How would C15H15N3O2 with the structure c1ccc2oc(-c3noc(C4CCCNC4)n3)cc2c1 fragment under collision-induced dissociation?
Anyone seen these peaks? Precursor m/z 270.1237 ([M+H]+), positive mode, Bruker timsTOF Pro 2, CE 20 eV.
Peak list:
84.081 100.0 = C5H10N+
112.076 93.6
134.060 6.6
213.103 2.3 = C13H13N2O+
270.124 65.3 = C15H16N3O2+
Collision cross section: 169.2
